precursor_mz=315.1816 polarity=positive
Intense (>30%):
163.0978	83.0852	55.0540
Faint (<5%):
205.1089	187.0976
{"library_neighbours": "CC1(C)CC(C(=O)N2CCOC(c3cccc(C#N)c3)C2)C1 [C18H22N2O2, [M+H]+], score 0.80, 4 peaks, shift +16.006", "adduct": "[M+H]+", "formula": "C17H22N4O2", "precursor_ion": "C17H23N4O2+", "smiles": "Cc1cc(C)c(-c2noc(C)n2)c(NC(=O)C2CCCCC2)n1", "name": "N-[4,6-DIMETHYL-3-(5-METHYL-1,2,4-OXADIAZOL-3-YL)PYRIDIN-2-YL]CYCLOHEXANECARBOXAMIDE", "instrument": "Orbitrap ID-X", "collision_energy": "NCE 60%"}
